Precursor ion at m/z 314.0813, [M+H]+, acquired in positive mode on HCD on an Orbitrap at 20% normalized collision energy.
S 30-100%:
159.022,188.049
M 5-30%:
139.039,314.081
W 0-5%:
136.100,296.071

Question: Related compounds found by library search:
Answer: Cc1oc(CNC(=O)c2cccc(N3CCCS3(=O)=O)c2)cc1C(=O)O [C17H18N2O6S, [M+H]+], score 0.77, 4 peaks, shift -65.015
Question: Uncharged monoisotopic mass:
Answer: 313.0732
Question: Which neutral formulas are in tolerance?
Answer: C12H15N3O5S (+2.5 ppm), C15H14F3NOS (-2.5 ppm), C9H13F6NO4 (-2.7 ppm), C11H20ClNO5S (-3.3 ppm); 31 CHNOPSFCl formulas within 5 ppm
Question: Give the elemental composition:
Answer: C12H15N3O5S
Question: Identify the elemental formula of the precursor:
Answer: C12H16N3O5S+
Question: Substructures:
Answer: carboxylic acid, sulfonamide, furan, pyrazole
Question: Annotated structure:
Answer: Cc1n[nH]c(C)c1S(=O)(=O)NCc1cc(C(=O)O)c(C)o1
